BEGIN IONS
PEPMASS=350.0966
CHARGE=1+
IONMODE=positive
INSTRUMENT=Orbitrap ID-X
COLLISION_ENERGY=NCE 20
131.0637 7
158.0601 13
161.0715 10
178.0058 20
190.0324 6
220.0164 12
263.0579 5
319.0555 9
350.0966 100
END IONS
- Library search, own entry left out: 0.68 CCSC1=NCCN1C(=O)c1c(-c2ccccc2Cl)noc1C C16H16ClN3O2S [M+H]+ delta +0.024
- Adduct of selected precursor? [M+H]+
- Formula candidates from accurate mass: C13H20ClF4NOS (+0.9 ppm), C19H15N3O2S (+2.4 ppm), C9H19ClF2N5O3P (+3.2 ppm); 51 CHNOPSFCl formulas within 5 ppm
- Formula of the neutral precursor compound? C19H15N3O2S
- SMILES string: Cn1c(SCc2cc(=O)[nH]c3ccccc23)nc2ccccc2c1=O
